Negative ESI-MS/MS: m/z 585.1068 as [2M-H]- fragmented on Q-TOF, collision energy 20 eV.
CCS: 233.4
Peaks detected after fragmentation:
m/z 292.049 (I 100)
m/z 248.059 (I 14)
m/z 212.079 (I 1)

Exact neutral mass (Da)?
293.0567
Give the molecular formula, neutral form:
C13H12ClN3O3
Formula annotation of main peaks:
292.049 C13H11ClN3O3-, 248.059 C12H11ClN3O-
Hydrogen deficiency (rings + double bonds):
9
Structural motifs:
carboxylic acid, amide, benzene ring, pyrazole, aryl chloride
SMILES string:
Cc1cc(C(=O)Nc2ccc(Cl)c(C(=O)O)c2)n(C)n1
Structure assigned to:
2-chloro-5-(1,3-dimethyl-1H-pyrazole-5-amido)benzoic acid
